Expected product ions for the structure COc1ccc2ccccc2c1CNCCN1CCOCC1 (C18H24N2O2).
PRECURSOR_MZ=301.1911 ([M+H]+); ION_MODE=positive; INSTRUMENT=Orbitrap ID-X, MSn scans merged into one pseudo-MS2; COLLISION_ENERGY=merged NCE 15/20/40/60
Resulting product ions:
- +++, above 30% of base peak: 171.080 [C12H11O+] / 141.070 [C11H9+] / 115.054 [C9H7+]
- ++, 5-30%: 301.192 [C18H25N2O2+] / 143.085 [C11H11+] / 89.038 / 65.038 [C5H5+] / 63.023
- +, below 5%: 128.062 [C10H8+] / 91.054 [C7H7+]
